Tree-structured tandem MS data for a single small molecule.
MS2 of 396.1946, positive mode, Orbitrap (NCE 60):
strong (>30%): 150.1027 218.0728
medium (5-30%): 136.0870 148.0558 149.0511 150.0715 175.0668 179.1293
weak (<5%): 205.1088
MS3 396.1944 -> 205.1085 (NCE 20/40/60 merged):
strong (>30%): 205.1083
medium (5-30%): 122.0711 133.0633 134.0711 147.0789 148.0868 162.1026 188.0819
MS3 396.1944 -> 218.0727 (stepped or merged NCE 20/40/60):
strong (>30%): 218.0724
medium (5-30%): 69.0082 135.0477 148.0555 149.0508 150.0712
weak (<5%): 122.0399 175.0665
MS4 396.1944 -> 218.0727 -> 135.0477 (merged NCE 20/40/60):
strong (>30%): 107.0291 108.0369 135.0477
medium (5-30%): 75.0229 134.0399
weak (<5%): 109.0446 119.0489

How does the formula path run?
C20H23FN7O+ -(C10H10FN3)-> C10H13N4O+
C20H23FN7O+ -(C9H14N4)-> C11H9FN3O+
1. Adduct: [M+H]+
2. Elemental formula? C20H22FN7O
3. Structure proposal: Cc1cc(NC(=O)N2CCCC(c3ccnc(N)n3)C2)nn1-c1cccc(F)c1
